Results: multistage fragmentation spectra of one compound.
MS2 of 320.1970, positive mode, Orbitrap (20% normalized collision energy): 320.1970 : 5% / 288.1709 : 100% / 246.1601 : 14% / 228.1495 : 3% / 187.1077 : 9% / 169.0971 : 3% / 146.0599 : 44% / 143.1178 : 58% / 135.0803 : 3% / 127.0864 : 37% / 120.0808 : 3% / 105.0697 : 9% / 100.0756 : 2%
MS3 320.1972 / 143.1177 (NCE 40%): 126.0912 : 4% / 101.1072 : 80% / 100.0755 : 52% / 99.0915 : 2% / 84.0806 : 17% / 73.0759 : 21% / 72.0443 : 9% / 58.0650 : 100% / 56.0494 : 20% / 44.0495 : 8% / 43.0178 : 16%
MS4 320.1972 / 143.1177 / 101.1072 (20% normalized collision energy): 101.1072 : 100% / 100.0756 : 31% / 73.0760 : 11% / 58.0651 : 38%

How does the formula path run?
C17H26N3O3+, minus C10H11NO2 gives C7H15N2O+, minus C2H2O gives C5H13N2+
Adduct: [M+H]+
Formula: C17H25N3O3
Smiles: N(Cc1ccccc1COC)C(=O)N1CCCN(C(C)=O)CC1
